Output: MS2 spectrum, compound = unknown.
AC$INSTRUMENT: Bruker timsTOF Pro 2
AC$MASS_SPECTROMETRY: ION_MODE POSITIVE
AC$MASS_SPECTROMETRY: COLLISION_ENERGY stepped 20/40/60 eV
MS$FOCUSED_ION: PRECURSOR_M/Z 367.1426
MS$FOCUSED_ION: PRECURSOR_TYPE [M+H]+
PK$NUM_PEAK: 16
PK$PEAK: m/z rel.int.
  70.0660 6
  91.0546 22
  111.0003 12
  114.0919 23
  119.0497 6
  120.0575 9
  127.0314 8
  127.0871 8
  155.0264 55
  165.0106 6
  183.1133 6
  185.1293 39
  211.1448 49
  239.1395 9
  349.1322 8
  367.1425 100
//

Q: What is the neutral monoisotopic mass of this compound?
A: 366.1346
Q: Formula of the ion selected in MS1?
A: C18H24ClN2O4+
Q: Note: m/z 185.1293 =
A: C9H17N2O2+
Q: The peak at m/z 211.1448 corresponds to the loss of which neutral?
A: C7H5ClO2
Q: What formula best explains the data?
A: C18H23ClN2O4
Q: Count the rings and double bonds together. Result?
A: 8
Q: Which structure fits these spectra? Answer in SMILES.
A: CC(Oc1ccccc1Cl)C(=O)NC1CCN(C2CCOCC2)C1=O
